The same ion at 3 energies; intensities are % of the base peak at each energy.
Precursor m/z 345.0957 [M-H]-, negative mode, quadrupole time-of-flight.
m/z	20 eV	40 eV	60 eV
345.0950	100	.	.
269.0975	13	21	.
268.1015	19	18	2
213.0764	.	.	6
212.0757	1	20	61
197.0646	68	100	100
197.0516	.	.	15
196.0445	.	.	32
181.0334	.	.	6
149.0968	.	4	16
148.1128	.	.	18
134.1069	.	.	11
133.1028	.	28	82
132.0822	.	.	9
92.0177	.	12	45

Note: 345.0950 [C14H21N2O4S2-] is the top peak at low CE, replaced by 197.0646 [C10H13O2S-] once the energy is high.
1. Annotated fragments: 212.0757 C10H14NO2S-, 197.0646 C10H13O2S-, 196.0445 C9H10NO2S-, 133.1028 C10H13-, 92.0177 C2H6NOS-
2. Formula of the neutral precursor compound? C14H22N2O4S2
3. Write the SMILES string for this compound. CC(C)(C)c1ccc(S(=O)(=O)NCC(=O)N=S(C)(C)=O)cc1
